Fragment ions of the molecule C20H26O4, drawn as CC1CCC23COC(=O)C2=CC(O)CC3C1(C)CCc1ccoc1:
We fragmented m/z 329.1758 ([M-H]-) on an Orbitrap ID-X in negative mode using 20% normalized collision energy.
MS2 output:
299.1635 (56), 311.1270 (10), 329.1737 (100)
